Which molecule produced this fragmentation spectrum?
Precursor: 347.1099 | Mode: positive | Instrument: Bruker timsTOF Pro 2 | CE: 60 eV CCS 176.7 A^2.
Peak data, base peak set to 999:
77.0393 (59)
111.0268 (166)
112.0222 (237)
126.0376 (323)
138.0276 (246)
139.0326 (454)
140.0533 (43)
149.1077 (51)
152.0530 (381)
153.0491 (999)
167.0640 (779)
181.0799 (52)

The [M+H]+ assignment implies a neutral mass of 347.1099 - 1.0073 = 346.1026 Da.
94 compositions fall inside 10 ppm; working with C14H22N2O4S2 (+1.5 ppm; RDBE 5).
Going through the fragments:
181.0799 C9H13N2S+, loss of C5H10O4S
167.0640 C8H11N2S+, loss of C6H12O4S
153.0491 C7H9N2S+, loss of C7H14O4S
152.0530 C8H10NS+, loss of C6H13NO4S
140.0533 C7H10NS+, loss of C7H13NO4S
139.0326 C6H7N2S+, loss of C8H16O4S
126.0376 C6H8NS+, loss of C8H15NO4S
112.0222 C5H6NS+, loss of C9H17NO4S
111.0268 C6H7S+, loss of C8H16N2O4S
These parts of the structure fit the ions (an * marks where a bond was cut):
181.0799 *N(C)C1CCCc2nc(C)sc21
152.0530 *C1CCCc2nc(C)sc21
140.0533 *CCCc1nc(C)sc1*
126.0376 *CCc1nc(C)sc1*
All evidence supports C14H22N2O4S2 with the connectivity O(C)C(=O)C(C)CS(=O)(=O)N(C)C1CCCc2nc(C)sc21.
